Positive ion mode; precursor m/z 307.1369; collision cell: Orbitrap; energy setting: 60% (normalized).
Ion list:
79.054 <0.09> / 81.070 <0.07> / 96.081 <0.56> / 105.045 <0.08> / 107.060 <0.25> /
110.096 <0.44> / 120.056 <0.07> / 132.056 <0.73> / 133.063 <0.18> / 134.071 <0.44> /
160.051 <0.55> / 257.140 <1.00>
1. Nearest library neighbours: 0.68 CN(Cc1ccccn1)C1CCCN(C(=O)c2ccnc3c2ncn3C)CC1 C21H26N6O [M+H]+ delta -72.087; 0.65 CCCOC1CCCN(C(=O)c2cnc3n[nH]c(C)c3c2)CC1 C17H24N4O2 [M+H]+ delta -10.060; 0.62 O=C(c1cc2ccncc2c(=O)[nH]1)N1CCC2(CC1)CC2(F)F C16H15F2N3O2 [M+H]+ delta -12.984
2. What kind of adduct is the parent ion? [M+H]+
3. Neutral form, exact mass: 306.1292
4. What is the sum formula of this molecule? C15H16F2N4O
5. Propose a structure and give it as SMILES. n1cccc2c1cnn2CC(=O)N1CCC2(CC1)CC2(F)F
